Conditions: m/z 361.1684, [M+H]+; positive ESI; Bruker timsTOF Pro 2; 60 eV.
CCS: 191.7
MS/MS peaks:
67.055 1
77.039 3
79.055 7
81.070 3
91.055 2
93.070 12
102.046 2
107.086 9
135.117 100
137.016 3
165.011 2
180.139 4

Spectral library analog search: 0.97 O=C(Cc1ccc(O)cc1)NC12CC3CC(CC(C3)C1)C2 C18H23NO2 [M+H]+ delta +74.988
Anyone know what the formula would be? C20H25ClN2O2
Q: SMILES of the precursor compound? NC(=O)CC(NC(=O)C12CC3CC(CC(C3)C1)C2)c1cccc(Cl)c1
